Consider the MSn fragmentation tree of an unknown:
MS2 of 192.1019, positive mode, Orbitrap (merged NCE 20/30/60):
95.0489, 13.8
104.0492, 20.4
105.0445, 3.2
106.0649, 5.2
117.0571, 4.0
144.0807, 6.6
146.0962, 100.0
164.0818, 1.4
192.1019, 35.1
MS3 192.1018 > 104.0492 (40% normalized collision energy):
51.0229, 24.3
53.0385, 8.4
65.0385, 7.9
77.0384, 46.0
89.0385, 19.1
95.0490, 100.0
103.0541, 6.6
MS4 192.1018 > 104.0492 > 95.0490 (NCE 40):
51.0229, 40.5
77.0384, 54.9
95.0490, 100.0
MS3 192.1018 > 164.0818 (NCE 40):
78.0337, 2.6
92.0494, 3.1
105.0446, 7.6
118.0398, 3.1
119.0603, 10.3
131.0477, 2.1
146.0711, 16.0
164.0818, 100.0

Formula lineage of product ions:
C11H14NO2+ -(C4H8O2)-> C7H6N+
Adduct: [M+H]+
Formula: C11H13NO2
Smiles: O=C(O)C1CCCN1c1ccccc1
